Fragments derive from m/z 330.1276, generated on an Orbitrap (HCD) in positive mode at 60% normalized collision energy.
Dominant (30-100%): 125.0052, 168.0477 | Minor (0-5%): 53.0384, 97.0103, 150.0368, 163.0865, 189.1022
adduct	[M+H]+
formula	C17H19N3O2S
fragments	168.0477 C8H10NOS+, 125.0052 C6H5OS+
smiles	Cc1csc(C(=O)NCCn2nc(C)c(-c3ccco3)c2C)c1
